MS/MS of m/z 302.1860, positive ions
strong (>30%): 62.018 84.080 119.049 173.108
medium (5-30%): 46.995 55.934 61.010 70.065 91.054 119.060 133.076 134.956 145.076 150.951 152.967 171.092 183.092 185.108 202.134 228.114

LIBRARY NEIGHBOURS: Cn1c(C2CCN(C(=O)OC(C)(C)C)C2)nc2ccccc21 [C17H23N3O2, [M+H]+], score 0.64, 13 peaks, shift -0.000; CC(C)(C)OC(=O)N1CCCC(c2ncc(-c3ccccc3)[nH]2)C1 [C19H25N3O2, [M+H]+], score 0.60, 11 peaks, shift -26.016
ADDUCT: [M+H]+
FORMULA: C17H23N3O2
FRAGMENTS: 202.134 C12H16N3+; 173.108 C11H13N2+; 133.076 C8H9N2+; 119.049 C8H7O+; 84.080 C5H10N+
DIAGNOSTIC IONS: 70.065 = pyrrolinium (proline/pyrrolidine immonium)
CLASS: Toluenes
SMILES: Cc1ccc(C(=O)N2CCN(C(=O)CN3CCCC3)C2)cc1
INSTRUMENT: Orbitrap ID-X
COLLISION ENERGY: NCE 60
